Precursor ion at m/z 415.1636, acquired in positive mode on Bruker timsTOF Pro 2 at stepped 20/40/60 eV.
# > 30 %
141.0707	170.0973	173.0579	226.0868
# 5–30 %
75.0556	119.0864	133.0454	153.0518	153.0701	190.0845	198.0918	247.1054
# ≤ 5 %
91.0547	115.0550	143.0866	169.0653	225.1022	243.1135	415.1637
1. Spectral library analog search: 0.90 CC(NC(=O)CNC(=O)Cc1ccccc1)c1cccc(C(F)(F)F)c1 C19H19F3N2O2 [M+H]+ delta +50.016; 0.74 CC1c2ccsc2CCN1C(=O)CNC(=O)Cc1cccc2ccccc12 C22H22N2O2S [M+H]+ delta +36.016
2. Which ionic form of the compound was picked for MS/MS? [M+H]+
3. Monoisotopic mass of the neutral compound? 414.1555
4. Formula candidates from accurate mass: C14H24F2N4O8 (+0.2 ppm), C11H24F5N6O3P (-1.1 ppm), C23H21F3N2O2 (+2.0 ppm), C21H26F3O3P (-2.0 ppm), C20H28ClFN2O2S (+4.6 ppm); 161 CHNOPSFCl formulas within 10 ppm
5. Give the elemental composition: C23H21F3N2O2
6. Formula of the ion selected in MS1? C23H22F3N2O2+
7. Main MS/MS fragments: 247.1054 C11H14F3N2O+, 226.0868 C14H12NO2+, 198.0918 C13H12NO+, 190.0845 C9H11F3N+, 173.0579 C9H8F3+
8. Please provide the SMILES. CC(NC(=O)CNC(=O)Cc1cccc2ccccc12)c1cccc(C(F)(F)F)c1
